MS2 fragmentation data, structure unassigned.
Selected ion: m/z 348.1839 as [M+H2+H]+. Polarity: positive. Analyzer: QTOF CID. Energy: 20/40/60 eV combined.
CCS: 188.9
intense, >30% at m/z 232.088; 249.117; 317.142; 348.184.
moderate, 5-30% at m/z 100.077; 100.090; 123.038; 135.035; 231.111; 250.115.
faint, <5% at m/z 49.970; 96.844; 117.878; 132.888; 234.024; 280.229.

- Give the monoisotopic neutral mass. 345.1601
- Which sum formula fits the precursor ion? C17H23FN5O2+
- For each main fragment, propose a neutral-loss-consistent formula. 317.142 C16H18FN4O2+, 249.117 C12H14FN4O+, 232.088 C12H11FN3O+, 100.077 C5H10NO+
- Write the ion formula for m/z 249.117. C12H14FN4O+
- Neutral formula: C17H20FN5O2
- Calc. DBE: 10
- Key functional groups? amide; lactam; benzene ring; aryl fluoride
- Name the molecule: 1-(2-fluorophenyl)-N-(1-methyl-2-oxopyrrolidin-3-yl)-5-(propan-2-yl)-1H-1,2,4-triazole-3-carboxamide
- Structure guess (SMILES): CC(C)c1nc(C(=O)NC2CCN(C)C2=O)nn1-c1ccccc1F
